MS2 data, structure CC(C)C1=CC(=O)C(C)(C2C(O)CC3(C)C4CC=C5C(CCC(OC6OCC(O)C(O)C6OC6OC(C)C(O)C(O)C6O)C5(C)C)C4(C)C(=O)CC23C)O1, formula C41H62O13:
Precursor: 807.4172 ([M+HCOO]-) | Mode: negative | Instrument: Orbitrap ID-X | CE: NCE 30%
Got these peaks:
761.4104 100 C41H61O13-
59.0133 91 C2H3O2-
615.3547 87 C35H51O9-
